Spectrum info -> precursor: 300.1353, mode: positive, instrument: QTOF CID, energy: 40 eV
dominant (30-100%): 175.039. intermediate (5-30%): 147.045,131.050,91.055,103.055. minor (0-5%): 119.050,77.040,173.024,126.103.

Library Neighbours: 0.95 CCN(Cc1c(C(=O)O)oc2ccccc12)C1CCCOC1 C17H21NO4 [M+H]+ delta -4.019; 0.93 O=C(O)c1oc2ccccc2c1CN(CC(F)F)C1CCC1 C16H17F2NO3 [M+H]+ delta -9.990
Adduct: [M+H]+
Neutral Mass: 299.1270
Formula: C16H17N3O3
Fragments: 175.039 C10H7O3+, 147.045 C9H7O2+, 131.050 C9H7O+, 103.055 C8H7+, 91.055 C7H7+
Groups: carboxylic acid; tertiary amine; benzene ring; furan; pyrazole
Smiles: CN(CCn1cccn1)Cc1c(C(=O)O)oc2ccccc12
Name: 3-({methyl[2-(1H-pyrazol-1-yl)ethyl]amino}methyl)-1-benzofuran-2-carboxylic acid
